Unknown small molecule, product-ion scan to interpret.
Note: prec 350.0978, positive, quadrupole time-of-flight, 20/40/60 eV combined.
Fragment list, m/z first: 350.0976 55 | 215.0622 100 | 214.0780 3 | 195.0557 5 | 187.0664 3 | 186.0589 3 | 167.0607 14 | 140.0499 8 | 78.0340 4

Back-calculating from [M+H]+, 350.0978 - 1.0073 yields a neutral mass of 349.0905 Da.
formula_candidates=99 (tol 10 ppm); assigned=C16H16FN3O3S; error=+2.5 ppm; rdbe=10
Candidate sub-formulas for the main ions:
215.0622 C12H8FN2O+, loss of C4H9NO2S
195.0557 C12H7N2O+, loss of C4H10FNO2S
187.0664 C11H8FN2+, loss of C5H9NO3S
167.0607 C11H7N2+, loss of C5H10FNO3S
78.0340 C5H4N+, loss of C11H13FN2O3S
Proposed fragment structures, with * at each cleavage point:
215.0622 *C(=O)c1cccnc1Nc1ccccc1F
195.0557 *C(=O)c1cccnc1Nc1ccccc1*
187.0664 *c1cccnc1Nc1ccccc1F
167.0607 *c1ccccc1Nc1ncccc1*
Conclusion: N-(1,1-dioxo-1lambda6-thiolan-3-yl)-2-[(2-fluorophenyl)amino]pyridine-3-carboxamide, C16H16FN3O3S, O=C(NC1CCS(=O)(=O)C1)c1cccnc1Nc1ccccc1F.
